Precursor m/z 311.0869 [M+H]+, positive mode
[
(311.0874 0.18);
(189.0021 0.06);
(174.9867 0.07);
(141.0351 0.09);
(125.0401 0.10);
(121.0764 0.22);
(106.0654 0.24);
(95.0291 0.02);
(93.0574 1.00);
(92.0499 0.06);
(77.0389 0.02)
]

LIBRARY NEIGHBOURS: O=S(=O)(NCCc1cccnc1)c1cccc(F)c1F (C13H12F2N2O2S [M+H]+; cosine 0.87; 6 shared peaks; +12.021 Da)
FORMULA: C14H15FN2O3S
FRAGMENTS: 174.9867 C6H4FO3S+; 125.0401 C7H6FO+; 121.0764 C7H9N2+; 106.0654 C7H8N+; 93.0574 C6H7N+
SMILES: COc1ccc(S(=O)(=O)NCCc2cccnc2)cc1F
NAME: 3-fluoro-4-methoxy-N-[2-(pyridin-3-yl)ethyl]benzene-1-sulfonamide
INSTRUMENT: Bruker timsTOF Pro 2
COLLISION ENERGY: 40 eV
CCS: 170.9
